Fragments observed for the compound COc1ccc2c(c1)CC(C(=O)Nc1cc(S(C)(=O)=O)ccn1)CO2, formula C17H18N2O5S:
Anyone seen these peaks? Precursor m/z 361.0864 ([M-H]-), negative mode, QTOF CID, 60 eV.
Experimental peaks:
78.9847 18 CH3O2S-
92.0370 100
107.0605 24 C6H7N2-
108.0316 3
133.0286 4 C8H5O2-
134.0366 38 C8H6O2-
145.0293 26 C9H5O2-
145.0402 17 C8H5N2O-
148.0525 11 C9H8O2-
155.9992 41
161.0242 68
161.0346 9 C8H5N2O2-
162.0310 62
171.0221 33 C6H7N2O2S-
